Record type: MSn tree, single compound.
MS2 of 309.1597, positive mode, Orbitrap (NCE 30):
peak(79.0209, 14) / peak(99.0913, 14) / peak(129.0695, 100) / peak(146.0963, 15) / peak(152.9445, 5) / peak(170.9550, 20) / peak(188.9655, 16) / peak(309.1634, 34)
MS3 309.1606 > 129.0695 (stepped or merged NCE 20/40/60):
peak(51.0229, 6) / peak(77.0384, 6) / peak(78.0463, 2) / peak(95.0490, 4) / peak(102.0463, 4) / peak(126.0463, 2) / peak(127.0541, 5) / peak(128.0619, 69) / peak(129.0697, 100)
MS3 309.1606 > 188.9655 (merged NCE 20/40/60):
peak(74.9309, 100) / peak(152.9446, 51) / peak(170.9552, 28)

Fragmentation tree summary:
C19H21N2O2+ -(C9H12N2O2)-> C10H9+
Adduct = [M+H-H2O]+
Formula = C19H22N2O3
Smiles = c1cc(OCC)ccc1NC(=O)NCC1(O)Cc2ccccc2C1
